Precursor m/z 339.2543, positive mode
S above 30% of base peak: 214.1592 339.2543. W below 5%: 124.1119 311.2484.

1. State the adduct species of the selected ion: [M+H]+
2. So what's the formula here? C21H30N4
3. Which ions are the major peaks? 214.1592 C15H20N+; 124.1119 C8H14N+
4. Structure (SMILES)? CC(C)(C)c1cn(C2CC3CCC(C2)N3CCc2ccccc2)nn1
5. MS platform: Orbitrap ID-X
6. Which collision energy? NCE 20%
